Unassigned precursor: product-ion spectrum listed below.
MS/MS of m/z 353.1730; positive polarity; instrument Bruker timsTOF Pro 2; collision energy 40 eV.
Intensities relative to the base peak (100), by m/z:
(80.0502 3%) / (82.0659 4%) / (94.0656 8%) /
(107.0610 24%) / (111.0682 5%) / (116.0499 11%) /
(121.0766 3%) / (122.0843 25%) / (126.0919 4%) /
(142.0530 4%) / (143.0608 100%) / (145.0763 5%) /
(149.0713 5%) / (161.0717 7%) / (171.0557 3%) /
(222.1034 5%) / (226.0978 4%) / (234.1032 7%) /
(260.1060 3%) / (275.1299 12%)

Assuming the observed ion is [M+H]+, M is 353.1730 - 1.0073 = 352.1657 Da.
10 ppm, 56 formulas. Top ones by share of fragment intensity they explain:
C15H21FN6O3 -0.5 ppm, 87%
C18H20N6O2 +2.7 ppm, 100%
C17H24N2O6 +6.5 ppm, 92%
C15H24N6O2S -6.9 ppm, 93%
The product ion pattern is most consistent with C18H20N6O2 (mass error +2.7 ppm, RDBE 12).
Fragment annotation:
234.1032 C15H12N3+, loss of C3H9N3O2
222.1034 C14H12N3+, loss of C4H9N3O2
161.0717 C9H9N2O+, loss of C9H12N4O
149.0713 C8H9N2O+, loss of C10H12N4O
145.0763 C9H9N2+, loss of C9H12N4O2
143.0608 C9H7N2+, loss of C9H14N4O2
122.0843 C7H10N2+, loss of C11H11N4O2
107.0610 C6H7N2+, loss of C12H14N4O2
94.0656 C6H8N+, loss of C12H13N5O2
Fragment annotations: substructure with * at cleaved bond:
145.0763 *c1cc(-n2cccc2)ccn1
143.0608 *c1cc(-n2cccc2)ccn1
What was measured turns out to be n1nn(C)cc1C1CN(C(=O)c2cc(-n3cccc3)ccn2)CC1OC, i.e. C18H20N6O2.
